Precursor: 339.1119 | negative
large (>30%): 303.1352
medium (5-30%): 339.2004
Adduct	[M+Cl]-
Formula	C16H20N2O4
Fragments	303.1352 C16H19N2O4-
Groups	carboxylic acid; amide; benzene ring; piperidine
Smiles	CCC(=O)Nc1cccc(C(=O)N2CCCC(C(=O)O)C2)c1
Instrument	Orbitrap ID-X
Collision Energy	NCE 20%
